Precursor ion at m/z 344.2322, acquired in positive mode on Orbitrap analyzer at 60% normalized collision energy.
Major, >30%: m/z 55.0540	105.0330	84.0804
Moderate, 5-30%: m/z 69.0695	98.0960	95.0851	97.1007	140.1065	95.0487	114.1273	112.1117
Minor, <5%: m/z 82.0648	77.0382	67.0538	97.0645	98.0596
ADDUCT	[M+H]+
FORMULA	C20H29N3O2
FRAGMENTS	105.0330 C7H5O+, 84.0804 C5H10N+, 55.0540 C4H7+
SMILES	CC(C)C1CCCN1C(=O)NC1CCN(C(=O)c2ccccc2)CC1
